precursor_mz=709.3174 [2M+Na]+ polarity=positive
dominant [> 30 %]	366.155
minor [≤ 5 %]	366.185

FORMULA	C17H21N5O3
FRAGMENTS	366.155 C17H21N5NaO3+
INSTRUMENT	Bruker timsTOF Pro 2
COLLISION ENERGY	20 eV
CCS	265.6
